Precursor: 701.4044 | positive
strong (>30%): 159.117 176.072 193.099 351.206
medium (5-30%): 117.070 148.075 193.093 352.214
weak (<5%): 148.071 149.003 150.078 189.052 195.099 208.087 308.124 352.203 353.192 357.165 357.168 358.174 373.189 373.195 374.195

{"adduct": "[2M+H]+", "neutral_mass": "350.1994", "formula": "C22H26N2O2", "smiles": "CC1CCCc2ccccc2C1NC(=O)CNC(=O)Cc1ccccc1", "instrument": "Bruker timsTOF Pro 2", "collision_energy": "stepped 20/40/60 eV", "ccs": "261.1"}
